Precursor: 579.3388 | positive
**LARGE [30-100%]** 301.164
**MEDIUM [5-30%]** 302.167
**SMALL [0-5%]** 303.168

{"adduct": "[2M+Na]+", "formula": "C14H22N4O2", "fragments": "301.164 C14H22N4NaO2+", "instrument": "Bruker timsTOF Pro 2", "collision_energy": "40 eV", "ccs": "244.0"}
